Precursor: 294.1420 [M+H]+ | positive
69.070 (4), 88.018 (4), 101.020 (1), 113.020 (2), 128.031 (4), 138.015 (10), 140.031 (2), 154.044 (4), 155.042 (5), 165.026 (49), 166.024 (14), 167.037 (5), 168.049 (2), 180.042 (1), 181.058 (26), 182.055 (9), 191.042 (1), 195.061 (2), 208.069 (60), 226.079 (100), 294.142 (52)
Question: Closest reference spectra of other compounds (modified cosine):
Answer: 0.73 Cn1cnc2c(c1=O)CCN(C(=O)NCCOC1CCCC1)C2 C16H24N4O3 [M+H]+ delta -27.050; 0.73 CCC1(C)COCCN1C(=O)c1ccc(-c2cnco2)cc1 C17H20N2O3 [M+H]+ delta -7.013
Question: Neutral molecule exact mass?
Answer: 293.1340
Question: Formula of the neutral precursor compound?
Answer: C15H17F2N3O
Question: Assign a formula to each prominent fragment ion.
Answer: 226.079 C10H10F2N3O+; 208.069 C10H8F2N3+; 182.055 C8H6F2N3+; 165.026 C8H3F2N2+; 69.070 C5H9+
Question: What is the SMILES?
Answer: OCCN(c1cnc2cc(F)c(F)cc2n1)C1CCCC1
Question: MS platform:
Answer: Bruker timsTOF Pro 2
Question: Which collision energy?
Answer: 20/40/60 eV combined
Question: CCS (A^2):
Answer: 164.6
